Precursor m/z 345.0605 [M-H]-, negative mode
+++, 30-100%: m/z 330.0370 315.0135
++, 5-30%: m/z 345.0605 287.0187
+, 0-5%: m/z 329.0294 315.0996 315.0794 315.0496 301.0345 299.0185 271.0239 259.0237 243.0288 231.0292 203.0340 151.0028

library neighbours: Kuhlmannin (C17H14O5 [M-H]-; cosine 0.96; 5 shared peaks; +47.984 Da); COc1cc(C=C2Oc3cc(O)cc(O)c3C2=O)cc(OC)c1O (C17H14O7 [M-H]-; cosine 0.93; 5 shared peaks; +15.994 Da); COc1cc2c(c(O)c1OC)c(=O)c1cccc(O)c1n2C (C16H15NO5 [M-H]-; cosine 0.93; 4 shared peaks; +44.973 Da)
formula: C17H14O8
neutral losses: CH3 (a methyl radical) to 330.0370
rdbe: 11
class: Phenylpropanoids and polyketides / Flavonoids
groups: phenol; methoxy; benzene ring
name: Syringetin
smiles: COc1cc(-c2oc3cc(O)cc(O)c3c(=O)c2O)cc(OC)c1O
instrument: Orbitrap ID-X
collision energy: 45% (normalized)
